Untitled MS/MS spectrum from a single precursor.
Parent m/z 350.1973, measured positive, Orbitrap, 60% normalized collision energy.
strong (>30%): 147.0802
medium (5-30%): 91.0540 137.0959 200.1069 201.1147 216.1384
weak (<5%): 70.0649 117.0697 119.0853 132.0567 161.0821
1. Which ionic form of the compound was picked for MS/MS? [M+H]+
2. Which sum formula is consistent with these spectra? C20H23N5O
3. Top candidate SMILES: CC(C)c1ccc(C(=O)N2CCN(c3cccc4nncn34)CC2)cc1
